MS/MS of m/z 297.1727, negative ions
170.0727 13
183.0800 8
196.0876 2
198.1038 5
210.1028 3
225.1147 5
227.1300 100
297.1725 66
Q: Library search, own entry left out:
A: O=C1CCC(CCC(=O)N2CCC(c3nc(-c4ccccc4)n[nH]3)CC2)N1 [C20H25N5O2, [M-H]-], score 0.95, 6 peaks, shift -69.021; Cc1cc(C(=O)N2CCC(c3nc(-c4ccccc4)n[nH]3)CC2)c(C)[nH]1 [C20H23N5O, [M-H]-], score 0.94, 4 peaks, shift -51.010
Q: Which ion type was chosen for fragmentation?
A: [M-H]-
Q: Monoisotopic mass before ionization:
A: 298.1794
Q: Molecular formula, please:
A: C17H22N4O
Q: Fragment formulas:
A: 227.1300 C13H15N4-, 225.1147 C13H13N4-, 198.1038 C12H12N3-, 170.0727 C10H8N3-
Q: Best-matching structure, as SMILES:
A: N1(C(=O)CCC)CCC(c2nc(-c3ccccc3)n[nH]2)CC1
Q: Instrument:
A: Bruker timsTOF Pro 2
Q: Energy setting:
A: stepped 20/40/60 eV
Q: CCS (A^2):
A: 181.4
